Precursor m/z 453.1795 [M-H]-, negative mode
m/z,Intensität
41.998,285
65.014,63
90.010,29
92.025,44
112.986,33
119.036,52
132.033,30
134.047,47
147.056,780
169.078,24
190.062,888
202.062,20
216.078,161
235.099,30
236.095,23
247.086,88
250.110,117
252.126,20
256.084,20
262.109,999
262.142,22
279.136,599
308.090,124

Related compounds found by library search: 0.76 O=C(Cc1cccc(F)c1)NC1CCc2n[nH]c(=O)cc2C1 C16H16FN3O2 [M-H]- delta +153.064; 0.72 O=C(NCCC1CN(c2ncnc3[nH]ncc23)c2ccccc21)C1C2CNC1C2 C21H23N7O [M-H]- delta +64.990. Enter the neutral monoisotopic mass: 454.1866. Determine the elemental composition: C24H22N8O2. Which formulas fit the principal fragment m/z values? 262.109 C15H12N5-, 190.062 C9H8N3O2-, 147.056 C8H7N2O-. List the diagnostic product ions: 41.998 = cyanate. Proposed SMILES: c1ccc2c(c1)N(c1ncnc3[nH]ncc13)CC2CCNC(=O)c1ccc2[nH]c(=O)n(C)c2c1. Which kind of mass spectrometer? Orbitrap ID-X. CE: NCE 45%.
